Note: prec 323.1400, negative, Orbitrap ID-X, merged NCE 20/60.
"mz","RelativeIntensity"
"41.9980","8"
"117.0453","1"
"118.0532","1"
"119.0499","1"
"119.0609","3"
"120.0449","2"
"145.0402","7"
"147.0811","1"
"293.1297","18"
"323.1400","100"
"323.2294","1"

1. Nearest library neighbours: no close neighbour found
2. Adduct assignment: [M-H]-
3. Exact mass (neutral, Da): 324.1474
4. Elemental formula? C19H20N2O3
5. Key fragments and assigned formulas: 293.1297 C18H17N2O2-; 145.0402 C8H5N2O-; 41.9980 CNO-
6. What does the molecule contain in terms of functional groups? amide; benzene ring; pyridine
7. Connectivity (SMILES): O=C(Nc1cnc2c(c1)COCC2)c1cccc(C2CCOC2)c1
